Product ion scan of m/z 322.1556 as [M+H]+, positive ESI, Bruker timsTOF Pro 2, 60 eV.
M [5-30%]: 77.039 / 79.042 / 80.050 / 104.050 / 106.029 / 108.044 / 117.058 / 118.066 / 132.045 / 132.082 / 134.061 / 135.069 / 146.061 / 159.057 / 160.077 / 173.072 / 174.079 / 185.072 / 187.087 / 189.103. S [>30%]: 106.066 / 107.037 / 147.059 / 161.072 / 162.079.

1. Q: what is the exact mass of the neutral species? 321.1477
2. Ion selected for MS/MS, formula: C19H20N3O2+
3. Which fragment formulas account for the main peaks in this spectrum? 189.103 C11H13N2O+; 162.079 C9H10N2O+; 161.072 C9H9N2O+; 160.077 C10H10NO+; 106.066 C7H8N+
4. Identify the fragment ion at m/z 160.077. C10H10NO+
5. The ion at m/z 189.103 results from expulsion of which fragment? C8H7NO
6. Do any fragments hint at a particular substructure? 77.039 = phenyl
7. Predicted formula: C19H19N3O2
8. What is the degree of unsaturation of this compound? 12
9. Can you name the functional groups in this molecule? lactam, aniline nitrogen, benzene ring
10. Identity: 3-[(2-ethyl-1,3-benzoxazol-5-yl)amino]-1-phenylpyrrolidin-2-one
11. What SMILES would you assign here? CCc1nc2cc(NC3CCN(c4ccccc4)C3=O)ccc2o1
